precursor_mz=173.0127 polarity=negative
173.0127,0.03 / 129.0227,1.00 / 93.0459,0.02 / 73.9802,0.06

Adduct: [M-H]-
Candidate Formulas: C6H7ClN2O2 (+2.1 ppm), C5H7N2O3P (+3.1 ppm), C3H8ClFN2O3 (-4.4 ppm)
Formula: C6H7ClN2O2
Fragments: 129.0227 C5H6ClN2-
Smiles: CCc1[nH]nc(C(=O)O)c1Cl
Instrument: Orbitrap ID-X
Collision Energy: NCE 15
